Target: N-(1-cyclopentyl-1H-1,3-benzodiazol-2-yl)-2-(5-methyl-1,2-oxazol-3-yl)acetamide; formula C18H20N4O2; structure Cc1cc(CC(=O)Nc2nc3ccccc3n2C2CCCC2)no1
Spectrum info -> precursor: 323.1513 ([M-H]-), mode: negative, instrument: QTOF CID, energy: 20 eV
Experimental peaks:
82.0282 [9.9] <C4H4NO->
96.0458 [16.5] <C5H6NO->
122.0232 [9.5] <C6H4NO2->
132.0571 [31.6] <C7H6N3->
200.1200 [53.2] <C12H14N3->
213.0789 [3.4] <C11H9N4O->
255.0887 [9.2] <C13H11N4O2->
281.1403 [18.7] <C16H17N4O->
323.1511 [100.0] <C18H19N4O2->
